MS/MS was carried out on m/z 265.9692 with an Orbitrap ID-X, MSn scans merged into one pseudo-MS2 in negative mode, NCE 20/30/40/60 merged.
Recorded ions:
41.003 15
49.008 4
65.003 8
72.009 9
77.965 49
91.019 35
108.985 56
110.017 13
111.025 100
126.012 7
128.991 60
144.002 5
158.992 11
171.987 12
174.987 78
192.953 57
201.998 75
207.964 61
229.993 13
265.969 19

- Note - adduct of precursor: [M-H]-
- What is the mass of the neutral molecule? 266.9768
- Molecular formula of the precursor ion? C8H6ClFNO4S-
- Which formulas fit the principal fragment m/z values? 229.993 C8H5FNO4S-, 207.964 C6H4ClFNO2S-, 201.998 C7H5FNO3S-, 192.953 C6H3ClFO2S-, 128.991 C6H3ClF-, 108.985 C6H2Cl-, 77.965 NO2S-, 41.003 C2HO-
- formula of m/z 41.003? C2HO-
- What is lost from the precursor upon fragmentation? ClH (hydrogen chloride) to 229.993
- what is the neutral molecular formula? C8H7ClFNO4S
- How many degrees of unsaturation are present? 5
- Notes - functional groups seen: carboxylic acid; sulfonamide; benzene ring; aryl fluoride; aryl chloride
- Write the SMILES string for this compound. O=C(O)CNS(=O)(=O)c1ccc(F)cc1Cl
